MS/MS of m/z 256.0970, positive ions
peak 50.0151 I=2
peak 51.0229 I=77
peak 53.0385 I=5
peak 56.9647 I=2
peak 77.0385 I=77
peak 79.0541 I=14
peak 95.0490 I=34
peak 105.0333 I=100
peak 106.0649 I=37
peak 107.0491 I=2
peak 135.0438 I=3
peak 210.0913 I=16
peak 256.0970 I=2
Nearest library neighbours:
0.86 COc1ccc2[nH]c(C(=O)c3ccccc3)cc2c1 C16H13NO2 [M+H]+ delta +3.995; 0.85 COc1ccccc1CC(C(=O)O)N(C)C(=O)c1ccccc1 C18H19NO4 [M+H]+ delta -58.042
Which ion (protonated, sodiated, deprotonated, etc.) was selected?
[M+H]+
If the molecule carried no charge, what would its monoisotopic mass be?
255.0895
Which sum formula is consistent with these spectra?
C15H13NO3
Which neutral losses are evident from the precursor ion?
CH2O2 (formic acid (or H2O + CO)) to 210.0913
Do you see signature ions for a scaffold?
105.0333 = benzoyl; 77.0385 = phenyl
What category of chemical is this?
Benzene and substituted derivatives / Benzoic acids and derivatives
Structure, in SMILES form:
O=C(NC(C(=O)O)c1ccccc1)c1ccccc1
Instrument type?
Orbitrap ID-X, MSn scans merged into one pseudo-MS2
Which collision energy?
merged NCE 15/20/40/60
